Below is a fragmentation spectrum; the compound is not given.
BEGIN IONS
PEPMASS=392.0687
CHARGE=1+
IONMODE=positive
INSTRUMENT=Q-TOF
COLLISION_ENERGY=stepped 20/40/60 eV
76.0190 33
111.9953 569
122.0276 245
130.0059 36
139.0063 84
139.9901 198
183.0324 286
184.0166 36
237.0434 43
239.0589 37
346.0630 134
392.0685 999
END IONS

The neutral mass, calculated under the [M+H]+ assumption, is 392.0687 - 1.0073 = 391.0614 Da.
Elemental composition C14H18ClN3O6S (+2.4 ppm, RDBE 7), picked from 193 formulas within 10 ppm.
Key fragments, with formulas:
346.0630 C13H17ClN3O4S+, loss of formic acid (or H2O + CO) (CH2O2)
184.0166 C8H7ClNO2+, loss of C6H12N2O4S
139.9901 C6H3ClNO+, loss of C8H16N2O5S
122.0276 C3H8NO2S+, loss of C11H11ClN2O4
111.9953 C5H3ClN+, loss of C9H16N2O6S
These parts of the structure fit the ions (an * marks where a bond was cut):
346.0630 *CN(CC1CN(C(=O)c2ccc(Cl)cn2)CCO1)S(C)(=O)=O
139.9901 *C(=O)c1ccc(Cl)cn1
122.0276 *CN(C*)S(C)(=O)=O
111.9953 *c1ccc(Cl)cn1
The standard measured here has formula C14H18ClN3O6S and structure C1C(CN(CC(=O)O)S(C)(=O)=O)OCCN1C(=O)c1ccc(Cl)cn1.
